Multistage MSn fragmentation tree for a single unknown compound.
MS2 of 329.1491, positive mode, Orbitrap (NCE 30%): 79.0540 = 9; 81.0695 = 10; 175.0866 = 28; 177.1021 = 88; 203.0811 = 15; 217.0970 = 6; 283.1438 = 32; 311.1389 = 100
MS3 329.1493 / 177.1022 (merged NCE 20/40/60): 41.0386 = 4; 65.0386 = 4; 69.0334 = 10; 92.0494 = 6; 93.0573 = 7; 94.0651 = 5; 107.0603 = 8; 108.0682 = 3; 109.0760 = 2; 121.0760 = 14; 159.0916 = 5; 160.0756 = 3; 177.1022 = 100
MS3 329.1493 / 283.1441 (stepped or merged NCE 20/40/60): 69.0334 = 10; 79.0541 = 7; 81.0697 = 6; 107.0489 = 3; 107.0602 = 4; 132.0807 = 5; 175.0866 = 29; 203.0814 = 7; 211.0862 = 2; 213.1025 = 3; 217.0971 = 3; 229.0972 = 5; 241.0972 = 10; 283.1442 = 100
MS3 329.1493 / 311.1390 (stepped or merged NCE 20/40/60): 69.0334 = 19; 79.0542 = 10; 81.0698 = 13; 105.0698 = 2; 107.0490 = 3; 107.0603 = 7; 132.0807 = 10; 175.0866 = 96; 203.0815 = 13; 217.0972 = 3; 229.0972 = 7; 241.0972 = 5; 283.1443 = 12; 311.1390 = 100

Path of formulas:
C18H21N2O4+, minus C8H8O3 gives C10H13N2O+
C18H21N2O4+, minus CH2O2 gives C17H19N2O2+
C18H21N2O4+, minus H2O gives C18H19N2O3+
1. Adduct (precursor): [M+H]+
2. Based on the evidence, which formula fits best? C18H20N2O4
3. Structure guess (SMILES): O=C(O)C1CC=CCC1C(=O)Nc1ccc(N2CCCC2=O)cc1
